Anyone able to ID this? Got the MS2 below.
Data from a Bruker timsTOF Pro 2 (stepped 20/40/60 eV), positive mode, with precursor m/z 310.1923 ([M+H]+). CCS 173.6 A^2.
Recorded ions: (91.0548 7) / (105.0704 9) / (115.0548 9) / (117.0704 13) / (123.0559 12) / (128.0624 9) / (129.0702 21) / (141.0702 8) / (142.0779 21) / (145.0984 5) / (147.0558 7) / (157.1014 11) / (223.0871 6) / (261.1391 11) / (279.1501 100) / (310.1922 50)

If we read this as [M+H]+, the neutral should be 310.1923 - 1.0073 = 309.1850 Da.
My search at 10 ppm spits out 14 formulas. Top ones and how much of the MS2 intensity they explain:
C16H24FN3O2 -0.7 ppm, 90%
C17H28NO2P -2.4 ppm, 80%
C19H23N3O +2.9 ppm, 94%
C9H21F2N9O +4.2 ppm, 70%
C12H20FN9 +7.9 ppm, 83%
Going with C19H23N3O here - most fragments fit it, +2.9 ppm off, RDBE 10.
Interpretation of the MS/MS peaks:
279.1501 C18H19N2O+, loss of methylamine (CH5N)
261.1391 C18H17N2+, loss of CH7NO
157.1014 C12H13+, loss of C7H11N3O
142.0779 C11H10+, loss of C8H14N3O
129.0702 C10H9+, loss of C9H15N3O
123.0559 C6H7N2O+, loss of C13H17N
117.0704 C9H9+, loss of C10H15N3O
The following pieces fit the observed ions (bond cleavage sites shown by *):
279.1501 *C(=O)c1cccnc1N1CCc2ccccc2C(C)(C)C1
157.1014 *CCc1ccccc1C(C)(C)C*
123.0559 *NC(=O)c1cccnc1*
117.0704 *c1ccccc1C(*)(C)C
Assigned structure CNC(=O)c1cccnc1N1CCc2ccccc2C(C)(C)C1; molecular formula C19H23N3O.
